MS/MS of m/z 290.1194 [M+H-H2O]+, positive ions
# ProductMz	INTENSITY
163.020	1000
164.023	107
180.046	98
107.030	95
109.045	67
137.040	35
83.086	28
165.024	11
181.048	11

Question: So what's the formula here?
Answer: C16H18FNO4
Question: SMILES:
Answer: CCC(CC)(CNC(=O)c1cc2cccc(F)c2o1)C(=O)O
Question: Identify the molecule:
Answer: 2-ethyl-2-{[(7-fluoro-1-benzofuran-2-yl)formamido]methyl}butanoic acid
Question: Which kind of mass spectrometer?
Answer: Bruker timsTOF Pro 2
Question: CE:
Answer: 40 eV
Question: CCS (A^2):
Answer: 166.6
